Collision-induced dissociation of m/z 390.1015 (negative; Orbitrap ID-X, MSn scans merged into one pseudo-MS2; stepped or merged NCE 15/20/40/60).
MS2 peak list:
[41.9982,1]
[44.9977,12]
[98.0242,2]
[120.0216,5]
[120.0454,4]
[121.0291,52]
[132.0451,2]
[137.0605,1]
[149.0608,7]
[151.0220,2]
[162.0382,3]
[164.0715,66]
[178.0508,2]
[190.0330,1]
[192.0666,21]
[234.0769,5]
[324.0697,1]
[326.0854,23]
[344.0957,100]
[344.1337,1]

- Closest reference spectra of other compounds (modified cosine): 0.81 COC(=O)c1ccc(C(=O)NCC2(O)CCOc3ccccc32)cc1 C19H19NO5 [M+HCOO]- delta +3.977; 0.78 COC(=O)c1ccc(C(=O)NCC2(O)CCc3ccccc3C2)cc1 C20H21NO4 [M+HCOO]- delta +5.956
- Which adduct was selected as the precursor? [M+HCOO]-
- Formula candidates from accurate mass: C18H19NO4S (-0.5 ppm), C13H22F3NO2S2 (-3.2 ppm), C11H16F5N5S (-3.9 ppm); 38 CHNOPSFCl formulas within 5 ppm
- State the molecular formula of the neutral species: C18H19NO4S
- What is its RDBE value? 10
- Functional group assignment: ester; amide; alcohol; methoxy; benzene ring; thiophene
- Which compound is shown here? methyl 4-{[(4-hydroxy-4,5,6,7-tetrahydro-1-benzothiophen-4-yl)methyl]carbamoyl}benzoate
- Which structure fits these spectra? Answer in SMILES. COC(=O)c1ccc(C(=O)NCC2(O)CCCc3sccc32)cc1
